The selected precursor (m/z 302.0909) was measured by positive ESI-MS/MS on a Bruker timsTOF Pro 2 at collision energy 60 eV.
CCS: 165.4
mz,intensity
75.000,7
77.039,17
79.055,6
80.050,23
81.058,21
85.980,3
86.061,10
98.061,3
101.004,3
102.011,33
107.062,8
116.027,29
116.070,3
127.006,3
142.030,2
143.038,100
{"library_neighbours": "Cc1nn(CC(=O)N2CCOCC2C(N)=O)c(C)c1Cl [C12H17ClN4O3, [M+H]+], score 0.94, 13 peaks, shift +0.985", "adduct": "[M+H]+", "neutral_mass": "301.0829", "formula": "C12H16ClN3O4", "rdbe": "6", "groups": "carboxylic acid; amide; morpholine; pyrazole; aryl chloride", "smiles": "Cc1nn(CC(=O)N2CCOCC2C(=O)O)c(C)c1Cl"}
